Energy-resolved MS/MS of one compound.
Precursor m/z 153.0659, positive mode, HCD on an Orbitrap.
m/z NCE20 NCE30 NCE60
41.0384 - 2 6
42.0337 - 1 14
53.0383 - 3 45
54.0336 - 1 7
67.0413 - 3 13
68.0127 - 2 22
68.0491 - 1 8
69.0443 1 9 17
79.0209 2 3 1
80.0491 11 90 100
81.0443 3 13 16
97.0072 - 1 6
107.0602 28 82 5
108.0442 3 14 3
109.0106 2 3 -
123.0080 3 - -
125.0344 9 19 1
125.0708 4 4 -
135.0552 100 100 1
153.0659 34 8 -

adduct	[M+H]+
formula	C7H8N2O2
smiles	O=C(O)c1cn[nH]c1C1CC1
